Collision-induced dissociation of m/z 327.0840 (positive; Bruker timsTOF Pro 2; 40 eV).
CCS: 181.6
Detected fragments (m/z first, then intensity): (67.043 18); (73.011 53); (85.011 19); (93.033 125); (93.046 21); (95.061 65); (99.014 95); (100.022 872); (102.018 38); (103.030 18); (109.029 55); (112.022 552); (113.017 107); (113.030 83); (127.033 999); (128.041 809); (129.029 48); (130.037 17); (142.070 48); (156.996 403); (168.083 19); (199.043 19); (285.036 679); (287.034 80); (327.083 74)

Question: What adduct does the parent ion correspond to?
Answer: [M+H]+
Question: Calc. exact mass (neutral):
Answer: 326.0759
Question: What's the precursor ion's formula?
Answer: C14H19N2O3S2+
Question: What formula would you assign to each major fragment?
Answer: 285.036 C11H13N2O3S2+; 156.996 C6H5O3S+; 128.041 C5H8N2S+; 127.033 C5H7N2S+; 113.017 C4H5N2S+; 112.022 C5H6NS+; 100.022 C4H6NS+; 93.033 C6H5O+
Question: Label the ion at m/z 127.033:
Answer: C5H7N2S+
Question: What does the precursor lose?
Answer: C3H6 (propene) to 285.036
Question: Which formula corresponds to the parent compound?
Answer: C14H18N2O3S2
Question: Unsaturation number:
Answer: 7
Question: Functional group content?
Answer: sulfonamide, benzene ring, thiazole
Question: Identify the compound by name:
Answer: N-[(4-methyl-1,3-thiazol-5-yl)methyl]-4-(propan-2-yloxy)benzene-1-sulfonamide
Question: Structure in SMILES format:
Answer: Cc1ncsc1CNS(=O)(=O)c1ccc(OC(C)C)cc1
